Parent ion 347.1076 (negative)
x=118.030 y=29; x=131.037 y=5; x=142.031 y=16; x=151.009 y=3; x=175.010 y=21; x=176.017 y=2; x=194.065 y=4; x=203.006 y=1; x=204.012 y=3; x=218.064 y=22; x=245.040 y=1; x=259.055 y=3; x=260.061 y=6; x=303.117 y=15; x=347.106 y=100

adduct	[M-H]-
formula	C17H20N2O4S
precursor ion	C17H19N2O4S-
fragments	303.117 C16H19N2O2S-; 260.061 C13H12N2O2S-; 259.055 C13H11N2O2S-; 218.064 C12H12NOS-; 175.010 C9H5NOS-
rdbe	9
smiles	c1(OC(C)C)ccc(-c2nc(C(=O)NC(C)(C)C(=O)O)cs2)cc1
instrument	Bruker timsTOF Pro 2
collision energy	stepped 20/40/60 eV
ccs	205.4
